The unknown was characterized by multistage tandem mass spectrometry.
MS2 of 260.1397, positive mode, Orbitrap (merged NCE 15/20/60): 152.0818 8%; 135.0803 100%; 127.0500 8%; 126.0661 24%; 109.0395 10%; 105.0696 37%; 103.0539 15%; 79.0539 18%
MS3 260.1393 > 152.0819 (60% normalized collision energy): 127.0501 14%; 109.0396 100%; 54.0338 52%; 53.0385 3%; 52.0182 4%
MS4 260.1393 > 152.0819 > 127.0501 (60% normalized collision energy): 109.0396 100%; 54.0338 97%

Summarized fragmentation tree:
C14H18N3O2+ -(C7H8O)-> C7H10N3O+
Question: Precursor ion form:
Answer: [M+H]+
Question: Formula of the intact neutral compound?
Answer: C14H17N3O2
Question: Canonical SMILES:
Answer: COc1ccc(C(C)NC(=O)c2ccn(C)n2)cc1
